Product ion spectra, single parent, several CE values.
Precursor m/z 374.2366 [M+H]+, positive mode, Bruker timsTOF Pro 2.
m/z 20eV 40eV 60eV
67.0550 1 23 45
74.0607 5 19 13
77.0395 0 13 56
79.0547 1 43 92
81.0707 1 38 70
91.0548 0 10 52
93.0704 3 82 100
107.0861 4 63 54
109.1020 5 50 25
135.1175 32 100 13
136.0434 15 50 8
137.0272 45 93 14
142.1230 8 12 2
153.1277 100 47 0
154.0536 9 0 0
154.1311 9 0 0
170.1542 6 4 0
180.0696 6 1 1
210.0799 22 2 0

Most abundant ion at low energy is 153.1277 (C10H17O+); at high energy it is 93.0704 (C7H9+).
List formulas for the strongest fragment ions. 210.0799 C7H16NO4S+, 153.1277 C10H17O+, 142.1230 C8H16NO+, 137.0272 C4H9O3S+, 136.0434 C4H10NO2S+, 135.1175 C10H15+, 109.1020 C8H13+, 107.0861 C8H11+. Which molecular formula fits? C19H35NO4S. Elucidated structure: CC(COC1CCCC1)CS(=O)(=O)NC1CCOC2(CCCCC2)C1.
